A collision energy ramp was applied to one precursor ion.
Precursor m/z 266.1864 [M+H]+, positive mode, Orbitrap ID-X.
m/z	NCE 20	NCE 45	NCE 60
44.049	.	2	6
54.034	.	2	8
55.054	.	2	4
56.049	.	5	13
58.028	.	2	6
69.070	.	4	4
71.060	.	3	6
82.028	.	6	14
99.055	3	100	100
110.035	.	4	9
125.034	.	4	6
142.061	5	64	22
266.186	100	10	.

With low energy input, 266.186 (C14H24N3O2+) is the prominent product ion; with high energy input, 99.055 (C4H7N2O+) is.
FORMULA: C14H23N3O2
SMILES: CCC(NC(=O)c1cc(=O)[nH]n1C)C1CCCCC1
